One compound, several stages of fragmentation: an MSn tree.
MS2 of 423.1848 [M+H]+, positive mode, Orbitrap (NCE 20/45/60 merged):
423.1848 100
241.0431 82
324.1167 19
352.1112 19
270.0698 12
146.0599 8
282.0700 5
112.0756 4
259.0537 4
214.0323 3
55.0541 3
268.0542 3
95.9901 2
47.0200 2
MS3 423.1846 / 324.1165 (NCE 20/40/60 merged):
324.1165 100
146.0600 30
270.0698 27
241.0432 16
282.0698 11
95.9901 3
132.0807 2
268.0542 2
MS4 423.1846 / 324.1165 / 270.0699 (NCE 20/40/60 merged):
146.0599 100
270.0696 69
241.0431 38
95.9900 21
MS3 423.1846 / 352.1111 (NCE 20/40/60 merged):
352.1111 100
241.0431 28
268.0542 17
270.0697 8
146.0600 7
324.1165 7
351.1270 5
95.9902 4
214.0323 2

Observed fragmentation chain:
C23H27N4O2S+, minus C5H9NO gives C18H18N3OS+, minus C4H6 gives C14H12N3OS+
C23H27N4O2S+, minus C4H9N gives C19H18N3O2S+
Provide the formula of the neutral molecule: C23H26N4O2S
Structure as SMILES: Cc1ccc(-n2c(N3CCC(C(=O)NCC4CC4)CC3)nc3ccsc3c2=O)cc1
Putative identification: N-(CYCLOPROPYLMETHYL)-1-[3-(4-METHYLPHENYL)-4-OXO-3H,4H-THIENO[3,2-D]PYRIMIDIN-2-YL]PIPERIDINE-4-CARBOXAMIDE
